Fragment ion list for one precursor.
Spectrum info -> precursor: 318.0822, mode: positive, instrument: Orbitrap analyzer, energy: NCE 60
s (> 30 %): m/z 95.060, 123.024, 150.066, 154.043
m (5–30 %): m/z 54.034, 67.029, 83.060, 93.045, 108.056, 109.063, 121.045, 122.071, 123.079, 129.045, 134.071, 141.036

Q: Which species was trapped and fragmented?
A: [M+H]+
Q: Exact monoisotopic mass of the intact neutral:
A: 317.0747
Q: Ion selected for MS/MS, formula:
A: C14H13FN5OS+
Q: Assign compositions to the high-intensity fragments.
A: 154.043 C6H8N3S+; 141.036 C5H7N3S+; 108.056 C5H6N3+; 95.060 C5H7N2+; 67.029 C3H3N2+
Q: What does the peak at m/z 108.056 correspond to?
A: C5H6N3+
Q: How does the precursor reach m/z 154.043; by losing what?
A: C8H5FN2O
Q: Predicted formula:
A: C14H12FN5OS
Q: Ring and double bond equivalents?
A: 11
Q: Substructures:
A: aniline nitrogen, thioether, benzene ring, pyrimidine, aryl fluoride
Q: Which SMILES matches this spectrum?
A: Cc1cc(N)nc(SCc2nnc(-c3ccc(F)cc3)o2)n1
